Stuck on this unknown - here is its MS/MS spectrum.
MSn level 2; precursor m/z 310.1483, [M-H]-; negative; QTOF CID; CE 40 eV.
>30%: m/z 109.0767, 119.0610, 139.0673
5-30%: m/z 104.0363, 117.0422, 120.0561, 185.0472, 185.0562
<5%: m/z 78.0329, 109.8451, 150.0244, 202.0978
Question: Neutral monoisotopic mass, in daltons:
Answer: 311.1558
Question: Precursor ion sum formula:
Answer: C14H18F2N5O-
Question: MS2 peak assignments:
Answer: 139.0673 C7H8FN2-; 120.0561 C6H6N3-; 119.0610 C7H7N2-; 109.0767 C6H9N2-
Question: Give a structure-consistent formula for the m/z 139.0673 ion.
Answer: C7H8FN2-
Question: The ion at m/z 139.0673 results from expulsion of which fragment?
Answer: C7H10FN3O
Question: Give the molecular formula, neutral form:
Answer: C14H19F2N5O
Question: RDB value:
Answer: 7
Question: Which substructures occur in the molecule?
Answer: amide, pyrazole
Question: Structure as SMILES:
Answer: Cc1nn(C)c(NC(=O)Cc2c(C)nn(C(F)F)c2C)c1C
